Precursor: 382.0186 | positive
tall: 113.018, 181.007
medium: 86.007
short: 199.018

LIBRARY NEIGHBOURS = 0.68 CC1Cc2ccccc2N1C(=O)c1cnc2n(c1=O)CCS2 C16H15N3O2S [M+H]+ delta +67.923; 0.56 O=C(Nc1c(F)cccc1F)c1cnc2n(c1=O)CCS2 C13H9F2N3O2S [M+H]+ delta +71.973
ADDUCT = [M+H]+
CANDIDATE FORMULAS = C9H13Cl2N9S2 (+0.2 ppm), C16H10Cl2F5N (+0.7 ppm), C15H4F5N5S (+1.5 ppm), C16H13Cl2N3O2S (+2.0 ppm), C16H6F3NO7 (+4.4 ppm); 168 CHNOPSFCl formulas within 10 ppm
FORMULA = C16H13Cl2N3O2S
NAME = 6-(5,7-dichloro-1,2,3,4-tetrahydroisoquinoline-2-carbonyl)-2H,3H,5H-[1,3]thiazolo[3,2-a]pyrimidin-5-one
SMILES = O=C(c1cnc2n(c1=O)CCS2)N1CCc2c(Cl)cc(Cl)cc2C1
INSTRUMENT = Bruker timsTOF Pro 2
COLLISION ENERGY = 60 eV
CCS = 185.8
